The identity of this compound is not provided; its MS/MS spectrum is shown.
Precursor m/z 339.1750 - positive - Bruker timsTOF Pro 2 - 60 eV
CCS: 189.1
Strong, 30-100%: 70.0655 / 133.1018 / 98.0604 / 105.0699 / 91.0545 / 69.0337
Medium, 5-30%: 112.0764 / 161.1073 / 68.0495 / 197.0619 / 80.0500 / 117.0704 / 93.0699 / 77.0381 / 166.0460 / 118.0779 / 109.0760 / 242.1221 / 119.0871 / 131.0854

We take [M+H]+, so the intact neutral weighs 339.1750 - 1.0073 = 338.1677 Da.
Formula: C17H26N2O3S, +3.9 ppm, RDBE 6 (one of 41 candidates at 10 ppm).
Can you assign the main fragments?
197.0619 C10H13O2S+, loss of C7H14N2O
133.1018 C10H13+, loss of C7H14N2O3S
117.0704 C9H9+, loss of C8H18N2O3S
112.0764 C6H10NO+, loss of C11H17NO2S
98.0604 C5H8NO+, loss of C12H19NO2S
80.0500 C5H6N+, loss of C12H21NO3S
70.0655 C4H8N+, loss of C13H19NO3S; pyrrolinium (proline/pyrrolidine immonium)
69.0337 C4H5O+, loss of C13H22N2O2S
68.0495 C4H6N+, loss of C13H21NO3S
Bond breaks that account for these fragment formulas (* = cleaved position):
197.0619 *S(=O)(=O)c1ccc(C(C)(C)C)cc1
133.1018 *c1ccc(C(C)(C)C)cc1
98.0604 *C(=O)C1CCNC1
70.0655 *C1CCNC1
Hit: N-[2-(4-tert-butylbenzenesulfonyl)ethyl]pyrrolidine-3-carboxamide, C17H26N2O3S, c1(S(=O)(=O)CCNC(=O)C2CCNC2)ccc(C(C)(C)C)cc1
